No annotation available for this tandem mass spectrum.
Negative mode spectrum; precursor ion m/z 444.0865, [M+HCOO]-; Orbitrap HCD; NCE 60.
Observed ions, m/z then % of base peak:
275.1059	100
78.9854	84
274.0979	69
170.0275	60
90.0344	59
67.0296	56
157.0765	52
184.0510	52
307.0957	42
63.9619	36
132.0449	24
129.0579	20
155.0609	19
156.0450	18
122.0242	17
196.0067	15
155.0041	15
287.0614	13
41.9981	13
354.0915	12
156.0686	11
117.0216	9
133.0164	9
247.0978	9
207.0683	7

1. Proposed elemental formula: C19H17N3O5S
2. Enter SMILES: CS(=O)(=O)c1cc(NC(=O)c2ccc(Cn3cccn3)cc2)cc(C(=O)O)c1
3. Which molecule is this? 3-methanesulfonyl-5-{4-[(1H-pyrazol-1-yl)methyl]benzamido}benzoic acid
